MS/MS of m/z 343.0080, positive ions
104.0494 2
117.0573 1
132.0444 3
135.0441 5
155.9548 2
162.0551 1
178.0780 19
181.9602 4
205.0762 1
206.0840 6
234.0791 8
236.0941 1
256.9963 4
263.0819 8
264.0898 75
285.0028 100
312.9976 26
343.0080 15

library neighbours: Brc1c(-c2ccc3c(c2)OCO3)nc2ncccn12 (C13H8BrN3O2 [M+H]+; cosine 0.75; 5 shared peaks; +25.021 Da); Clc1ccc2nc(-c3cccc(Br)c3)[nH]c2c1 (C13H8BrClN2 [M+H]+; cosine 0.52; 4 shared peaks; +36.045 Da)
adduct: [M+H]+
neutral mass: 342.0004
formula: C16H11BrN2O2
precursor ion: C16H12BrN2O2+
fragments: 312.9976 C15H10BrN2O+; 285.0028 C14H10BrN2+; 264.0898 C16H12N2O2+; 263.0819 C16H11N2O2+; 234.0791 C15H10N2O+; 206.0840 C14H10N2+
class: Organoheterocyclic compounds > Azoles > Pyrazoles
smiles: O1COc2cc(-c3cc(-c4cccc(Br)c4)n[nH]3)ccc21
instrument: Orbitrap ID-X
collision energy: NCE 45%
